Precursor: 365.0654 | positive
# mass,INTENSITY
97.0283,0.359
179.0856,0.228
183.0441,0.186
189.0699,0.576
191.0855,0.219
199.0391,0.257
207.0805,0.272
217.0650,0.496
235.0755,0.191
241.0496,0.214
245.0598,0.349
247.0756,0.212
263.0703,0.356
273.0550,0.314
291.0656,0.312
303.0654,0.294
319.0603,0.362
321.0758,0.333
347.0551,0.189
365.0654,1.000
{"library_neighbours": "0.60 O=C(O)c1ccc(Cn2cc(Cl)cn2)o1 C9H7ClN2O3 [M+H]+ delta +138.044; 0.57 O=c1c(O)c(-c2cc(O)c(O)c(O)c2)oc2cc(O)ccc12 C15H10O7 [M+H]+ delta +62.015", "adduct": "[M+H]+", "neutral_mass": "364.0583", "candidate_formulas": "C20H12O7 (-0.5 ppm), C16H17ClN4S2 (-0.5 ppm), C8H15F3N6O3S2 (-4.9 ppm); 78 CHNOPSFCl formulas within 5 ppm", "formula": "C20H12O7", "groups": "lactone; phenol; benzene ring", "smiles": "O=C1OC2(c3ccccc31)c1ccc(O)c(O)c1Oc1c2ccc(O)c1O", "name": "Gallein", "instrument": "Orbitrap ID-X", "collision_energy": "NCE 60"}
